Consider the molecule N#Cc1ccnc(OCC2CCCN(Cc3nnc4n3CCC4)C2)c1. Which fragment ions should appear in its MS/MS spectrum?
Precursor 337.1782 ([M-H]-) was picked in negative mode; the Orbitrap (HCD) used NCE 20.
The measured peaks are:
INTENSE (30-100%): 337.1782 [C18H21N6O-]
MODERATE (5-30%): 146.0714, 172.0512 [C9H6N3O-], 309.1718
